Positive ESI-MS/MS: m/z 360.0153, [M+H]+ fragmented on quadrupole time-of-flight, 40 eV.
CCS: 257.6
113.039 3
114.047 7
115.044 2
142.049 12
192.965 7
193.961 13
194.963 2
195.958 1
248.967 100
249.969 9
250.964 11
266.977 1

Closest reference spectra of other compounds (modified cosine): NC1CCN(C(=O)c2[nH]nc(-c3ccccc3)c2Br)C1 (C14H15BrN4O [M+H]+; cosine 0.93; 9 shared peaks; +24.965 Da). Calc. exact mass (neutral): 359.0070. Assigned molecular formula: C16H11BrFN3O. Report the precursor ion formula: C16H12BrFN3O+. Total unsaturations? 12. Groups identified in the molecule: amide, benzene ring, pyrazole, aryl fluoride, aryl bromide. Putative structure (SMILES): O=C(Nc1ccccc1F)c1[nH]nc(-c2ccccc2)c1Br.
